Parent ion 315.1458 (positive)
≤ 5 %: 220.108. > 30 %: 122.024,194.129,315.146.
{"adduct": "[M+H]+", "candidate_formulas": "C9H24ClN6O2P (-0.5 ppm), C11H21F3N4OS (-0.9 ppm), C16H18N4O3 (+2.0 ppm), C14H15FN8 (-5.9 ppm); 41 CHNOPSFCl formulas within 10 ppm", "formula": "C16H18N4O3", "groups": "amide, pyridine, pyrrolidine", "smiles": "Cc1noc(C23CCCC2CN(C(=O)c2ccc(O)nc2)C3)n1", "instrument": "Bruker timsTOF Pro 2", "collision_energy": "20 eV", "ccs": "171.0"}
